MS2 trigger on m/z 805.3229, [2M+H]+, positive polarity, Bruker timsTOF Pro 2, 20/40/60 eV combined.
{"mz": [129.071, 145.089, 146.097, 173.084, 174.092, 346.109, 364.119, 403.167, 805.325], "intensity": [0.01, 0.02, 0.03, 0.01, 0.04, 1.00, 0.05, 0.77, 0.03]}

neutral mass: 402.1580
formula: C24H22N2O4
fragments: 403.167 C24H23N2O4+; 346.109 C21H16NO4+; 174.092 C11H12NO+
smiles: O=C(NC1CC1)c1ccc(CN(C(=O)c2cc3ccccc3c(=O)o2)C2CC2)cc1
name: N-cyclopropyl-N-{[4-(cyclopropylcarbamoyl)phenyl]methyl}-1-oxo-1H-isochromene-3-carboxamide
